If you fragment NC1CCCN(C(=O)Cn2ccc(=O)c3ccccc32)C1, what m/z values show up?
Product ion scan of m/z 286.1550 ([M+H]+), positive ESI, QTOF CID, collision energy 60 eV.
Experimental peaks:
5-30%: 186.055 [C11H8NO2+] 146.061 [C9H8NO+] 131.051 103.055 96.082 [C6H10N+] 91.054 84.081 [C5H10N+] 82.066 [C5H8N+] 77.039 [C6H5+] 70.066 [C4H8N+]
above 30% of base peak: 158.061 [C10H8NO+] 132.045 130.066 [C9H8N+]
